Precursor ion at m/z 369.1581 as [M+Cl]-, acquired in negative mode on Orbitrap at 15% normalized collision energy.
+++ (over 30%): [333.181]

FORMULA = C18H26N2O4
FRAGMENTS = 333.181 C18H25N2O4-
NEUTRAL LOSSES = ClH (hydrogen chloride) to 333.181
CLASS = Amino acids, peptides, and analogues
GROUPS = carboxylic acid, amide, benzene ring
NAME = proglumide
SMILES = CCCN(CCC)C(=O)C(CCC(=O)O)NC(=O)c1ccccc1
